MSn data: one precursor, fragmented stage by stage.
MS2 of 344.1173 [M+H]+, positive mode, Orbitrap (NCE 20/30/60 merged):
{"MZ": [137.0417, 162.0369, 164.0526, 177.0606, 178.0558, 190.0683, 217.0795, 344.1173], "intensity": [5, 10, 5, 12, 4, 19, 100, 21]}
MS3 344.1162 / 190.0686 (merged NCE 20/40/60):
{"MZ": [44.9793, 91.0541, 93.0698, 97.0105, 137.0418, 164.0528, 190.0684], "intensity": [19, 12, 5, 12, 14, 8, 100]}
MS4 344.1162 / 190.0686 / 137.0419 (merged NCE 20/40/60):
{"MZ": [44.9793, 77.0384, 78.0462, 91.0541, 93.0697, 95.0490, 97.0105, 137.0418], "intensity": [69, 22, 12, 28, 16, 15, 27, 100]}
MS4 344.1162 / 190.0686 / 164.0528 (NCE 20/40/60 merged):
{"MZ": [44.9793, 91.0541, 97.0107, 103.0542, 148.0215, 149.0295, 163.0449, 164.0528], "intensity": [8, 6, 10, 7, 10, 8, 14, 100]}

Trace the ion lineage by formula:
C16H18N5O2S+, minus C5H6N4O2 gives C11H12NS+, minus C3H3N gives C8H9S+
C16H18N5O2S+, minus C5H6N4O2 gives C11H12NS+, minus C2H2 gives C9H10NS+
formula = C16H17N5O2S
smiles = Cc1ccc(C)c2sc(N3CC(OC(=O)c4cn(C)nn4)C3)nc12
